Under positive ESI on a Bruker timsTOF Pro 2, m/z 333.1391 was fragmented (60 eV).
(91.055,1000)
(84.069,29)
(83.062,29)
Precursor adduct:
[M+H]+
Mass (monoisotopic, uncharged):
332.1307
Candidate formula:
C16H20N4O2S
Main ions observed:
91.055 C7H7+
Any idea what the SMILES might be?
O=S(=O)(Cc1ccccc1)N1CCN(Cc2cnccn2)CC1
Identify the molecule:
2-[(4-phenylmethanesulfonylpiperazin-1-yl)methyl]pyrazine
